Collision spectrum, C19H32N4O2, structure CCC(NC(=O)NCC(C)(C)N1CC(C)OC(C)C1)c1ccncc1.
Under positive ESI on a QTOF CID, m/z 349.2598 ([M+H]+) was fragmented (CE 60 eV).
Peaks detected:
up to 5%:
135.0916, 91.0540, 65.0382
5 to 30%:
118.0656, 116.1068, 108.0684, 98.0966
over 30%:
163.0872, 134.0481, 120.0813, 106.0528, 92.0496, 79.0418, 72.0810
Collision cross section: 187.6
